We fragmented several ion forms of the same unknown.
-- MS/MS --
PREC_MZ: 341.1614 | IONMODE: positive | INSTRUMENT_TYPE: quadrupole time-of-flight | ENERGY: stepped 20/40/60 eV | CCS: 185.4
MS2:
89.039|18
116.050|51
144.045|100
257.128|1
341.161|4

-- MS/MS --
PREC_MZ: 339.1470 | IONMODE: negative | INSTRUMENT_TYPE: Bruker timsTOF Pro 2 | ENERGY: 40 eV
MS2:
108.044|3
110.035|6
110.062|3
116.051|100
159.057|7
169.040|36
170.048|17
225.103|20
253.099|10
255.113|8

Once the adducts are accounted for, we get 340.1541 from 341.1614 as [M+H]+, 340.1543 from 339.1470 as [M-H]-.
1. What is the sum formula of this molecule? C18H20N4O3
2. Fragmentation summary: from the [M+H]+ precursor, 144.045 C9H6NO+; 116.050 C8H6N+; 89.039 C7H5+
3. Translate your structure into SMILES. Cc1cc(C#N)ccc1C(=O)NC(c1nc(C)no1)C1CCOCC1
